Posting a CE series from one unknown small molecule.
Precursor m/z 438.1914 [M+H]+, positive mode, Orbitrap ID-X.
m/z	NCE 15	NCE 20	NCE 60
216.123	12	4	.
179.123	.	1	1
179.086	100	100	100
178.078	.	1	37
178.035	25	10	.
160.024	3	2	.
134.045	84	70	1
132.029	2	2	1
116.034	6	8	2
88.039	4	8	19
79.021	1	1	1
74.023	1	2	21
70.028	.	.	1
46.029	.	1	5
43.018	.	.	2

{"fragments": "216.123 C10H18NO4+, 179.086 C14H11+, 178.078 C14H10+, 178.035 C5H8NO6+, 134.045 C4H8NO4+, 88.039 C3H6NO2+, 74.023 C2H4NO2+", "formula": "C25H27NO6", "name": "Fmoc-Asp(OcHex)-OH", "smiles": "O=C(CC(NC(=O)OCC1c2ccccc2-c2ccccc21)C(=O)O)OC1CCCCC1"}
